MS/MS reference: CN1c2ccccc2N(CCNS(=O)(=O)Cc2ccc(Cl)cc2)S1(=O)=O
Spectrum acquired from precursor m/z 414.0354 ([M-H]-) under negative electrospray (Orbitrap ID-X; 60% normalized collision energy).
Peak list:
m/z 63.9619 = 27 [O2S-], 104.0374 = 24, 117.0453 = 377 [C7H5N2-], 167.9991 = 250, 183.0225 = 999
